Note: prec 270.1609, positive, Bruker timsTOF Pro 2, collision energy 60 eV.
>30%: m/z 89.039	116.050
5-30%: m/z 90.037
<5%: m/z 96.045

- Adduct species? [M+H]+
- Theoretical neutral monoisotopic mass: 269.1528
- Formula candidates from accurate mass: C8H21ClFN7 (+1.9 ppm), C16H19N3O (+3.0 ppm), C14H24NO2P (-3.1 ppm), C12H25ClFNO2 (-8.0 ppm); 12 CHNOPSFCl formulas within 10 ppm
- From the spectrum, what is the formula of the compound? C16H19N3O
- Assigned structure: CCCN(Cc1ccc(C#N)cc1)Cc1cc(C)no1
